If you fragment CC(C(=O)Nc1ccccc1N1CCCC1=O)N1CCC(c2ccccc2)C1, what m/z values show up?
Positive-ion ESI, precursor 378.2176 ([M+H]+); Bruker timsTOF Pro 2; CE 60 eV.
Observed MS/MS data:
91.0547 <683> | 103.0547 <35> | 105.0702 <35> | 115.0547 <58> | 116.0623 <149> | 128.0626 <23> | 129.0705 <180> | 131.0860 <999> | 146.0972 <23> | 174.1284 <506>
CCS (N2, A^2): 192.7
